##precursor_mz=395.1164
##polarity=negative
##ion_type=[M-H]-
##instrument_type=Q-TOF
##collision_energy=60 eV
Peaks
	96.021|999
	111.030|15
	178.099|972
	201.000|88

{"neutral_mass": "396.1232", "precursor_ion": "C18H18F3N4OS-", "formula": "C18H19F3N4OS", "rdbe": "10", "groups": "urea, benzene ring, trifluoromethyl", "name": "3-(cyclopropylmethyl)-N-(5-{[4-(trifluoromethyl)phenyl]methyl}-1,3,4-thiadiazol-2-yl)azetidine-1-carboxamide", "smiles": "O=C(Nc1nnc(Cc2ccc(C(F)(F)F)cc2)s1)N1CC(CC2CC2)C1"}
